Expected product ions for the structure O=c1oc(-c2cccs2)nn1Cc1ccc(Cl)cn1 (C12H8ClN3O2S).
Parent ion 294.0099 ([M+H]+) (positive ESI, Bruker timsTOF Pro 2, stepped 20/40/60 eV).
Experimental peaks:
# dominant, > 30 %
76.0183 / 111.9953 / 141.0221 / 250.0209
# intermediate, 5–30 %
78.0339 / 114.0108 / 137.0177 / 139.0066 / 294.0105
CCS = 162.4
